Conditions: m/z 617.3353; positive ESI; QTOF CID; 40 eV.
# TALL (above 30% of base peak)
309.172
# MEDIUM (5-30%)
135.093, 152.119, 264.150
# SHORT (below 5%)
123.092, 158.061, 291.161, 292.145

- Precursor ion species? [2M+H]+
- From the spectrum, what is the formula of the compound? C18H20N4O
- Give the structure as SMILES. C(=O)(Cc1c[nH]c2ccccc12)NCc1[nH]nc2c1CCCC2
- What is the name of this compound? 2-(1H-indol-3-yl)-N-[(4,5,6,7-tetrahydro-2H-indazol-3-yl)methyl]acetamide
